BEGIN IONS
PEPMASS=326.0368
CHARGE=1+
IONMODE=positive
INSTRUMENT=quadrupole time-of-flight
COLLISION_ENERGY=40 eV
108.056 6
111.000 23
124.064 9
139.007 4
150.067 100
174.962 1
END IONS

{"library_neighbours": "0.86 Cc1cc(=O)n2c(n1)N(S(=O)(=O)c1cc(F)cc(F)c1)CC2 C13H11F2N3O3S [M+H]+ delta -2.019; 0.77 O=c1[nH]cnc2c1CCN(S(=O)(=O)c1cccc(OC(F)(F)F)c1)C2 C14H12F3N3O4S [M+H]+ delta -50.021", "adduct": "[M+H]+", "neutral_mass": "325.0288", "formula": "C13H12ClN3O3S", "smiles": "O=c1cc(C)nc2n1CCN2S(=O)(=O)c1ccc(Cl)cc1"}
